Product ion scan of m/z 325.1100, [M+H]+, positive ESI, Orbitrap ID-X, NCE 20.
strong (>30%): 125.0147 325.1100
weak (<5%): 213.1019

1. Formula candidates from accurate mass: C19H17ClN2O (-0.7 ppm), C14H14F2N4O3 (-2.1 ppm), C7H19F3N6OS2 (+4.1 ppm); 33 CHNOPSFCl formulas within 5 ppm
2. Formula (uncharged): C19H17ClN2O
3. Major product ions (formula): 213.1019 C13H13N2O+, 125.0147 C7H6Cl+
4. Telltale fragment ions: 125.0147 = chlorobenzyl
5. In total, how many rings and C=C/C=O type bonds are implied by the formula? 12
6. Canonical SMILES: Cc1ccc(-c2ccc(=O)n(Cc3ccccc3Cl)n2)c(C)c1
